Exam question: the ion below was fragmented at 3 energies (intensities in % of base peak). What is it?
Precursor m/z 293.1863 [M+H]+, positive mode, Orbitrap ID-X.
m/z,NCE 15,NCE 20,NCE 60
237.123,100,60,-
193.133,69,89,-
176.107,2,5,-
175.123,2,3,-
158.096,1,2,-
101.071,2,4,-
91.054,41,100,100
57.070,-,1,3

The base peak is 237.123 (C12H17N2O3+) when the collision energy is low and 91.054 (C7H7+) when it is high.
Identify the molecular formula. C16H24N2O3. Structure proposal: CC(C)(C)OC(=O)N1CC(O)C(NCc2ccccc2)C1.
